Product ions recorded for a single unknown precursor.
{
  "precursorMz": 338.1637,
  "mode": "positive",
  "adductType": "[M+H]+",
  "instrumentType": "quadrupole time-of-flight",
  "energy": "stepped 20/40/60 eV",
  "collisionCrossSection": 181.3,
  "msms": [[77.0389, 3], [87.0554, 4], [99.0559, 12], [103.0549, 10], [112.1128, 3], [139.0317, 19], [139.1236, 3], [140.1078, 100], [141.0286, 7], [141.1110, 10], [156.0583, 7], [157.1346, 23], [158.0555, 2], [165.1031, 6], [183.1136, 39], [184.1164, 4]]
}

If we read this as [M+H]+, the neutral should be 338.1637 - 1.0073 = 337.1564 Da.
Formula: C17H24ClN3O2, +2.1 ppm, RDBE 7 (one of 39 candidates at 10 ppm).
Which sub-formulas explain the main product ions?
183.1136 C9H15N2O2+, loss of C8H10ClN
165.1031 C9H13N2O+, loss of C8H12ClNO
157.1346 C8H17N2O+, loss of C9H8ClNO
156.0583 C8H11ClN+, loss of C9H14N2O2
140.1078 C8H14NO+, loss of C9H11ClN2O
139.0317 C8H8Cl+, loss of C9H17N3O2
103.0549 C8H7+, loss of C9H18ClN3O2
99.0559 C4H7N2O+, loss of C13H18ClNO
87.0554 C3H7N2O+, loss of C14H18ClNO
Substructure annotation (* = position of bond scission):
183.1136 *C(=O)NCCN1CCCCCC1=O
165.1031 *NC(=O)NC(C)c1ccccc1*
157.1346 *NCCN1CCCCCC1=O
156.0583 *NC(C)c1ccccc1Cl
The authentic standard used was 3-[1-(2-chlorophenyl)ethyl]-1-[2-(2-oxoazepan-1-yl)ethyl]urea, C17H24ClN3O2, SMILES CC(NC(=O)NCCN1CCCCCC1=O)c1ccccc1Cl.
